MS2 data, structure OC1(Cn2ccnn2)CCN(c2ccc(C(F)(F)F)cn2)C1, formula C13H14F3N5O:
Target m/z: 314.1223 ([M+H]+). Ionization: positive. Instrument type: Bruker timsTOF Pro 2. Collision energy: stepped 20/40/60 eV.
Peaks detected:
Major (> 30 %): 146.022 [C6H3F3N+] 175.049 [C7H6F3N2+] 227.080 [C11H10F3N2+] 314.124 [C13H15F3N5O+]
Moderate (5–30 %): 126.016 148.038 [C6H5F3N+] 163.049 [C6H6F3N2+] 187.049 [C8H6F3N2+] 189.065 [C8H8F3N2+] 215.080 [C10H10F3N2+] 245.091 [C11H12F3N2O+] 294.117 [C13H14F2N5O+]
Minor (≤ 5 %): 164.033 199.049 [C9H6F3N2+] 212.058 213.064 [C10H8F3N2+] 225.064 [C11H8F3N2+] 229.095 [C11H12F3N2+]
